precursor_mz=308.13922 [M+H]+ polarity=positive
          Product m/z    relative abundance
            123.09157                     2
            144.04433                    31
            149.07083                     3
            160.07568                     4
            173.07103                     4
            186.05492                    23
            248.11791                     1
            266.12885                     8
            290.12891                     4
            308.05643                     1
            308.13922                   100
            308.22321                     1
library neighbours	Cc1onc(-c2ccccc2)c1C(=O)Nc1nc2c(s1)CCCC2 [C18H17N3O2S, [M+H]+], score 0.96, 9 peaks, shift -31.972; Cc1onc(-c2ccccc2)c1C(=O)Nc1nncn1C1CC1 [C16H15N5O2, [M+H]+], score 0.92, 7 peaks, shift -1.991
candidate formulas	C18H17N3O2 (-0.4 ppm), C8H15F2N9O2 (+0.9 ppm), C11H22F4NO2P (-1.6 ppm); 16 CHNOPSFCl formulas within 5 ppm
formula	C18H17N3O2
fragments	266.12885 C16H16N3O+; 186.05492 C11H8NO2+; 144.04433 C9H6NO+
smiles	c1(C)cc(C)cc(NC(=O)c2c(-c3ccccc3)noc2C)n1
name	N-(4,6-dimethylpyridin-2-yl)-5-methyl-3-phenyl-1,2-oxazole-4-carboxamide
instrument	Orbitrap ID-X
collision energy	NCE 20%
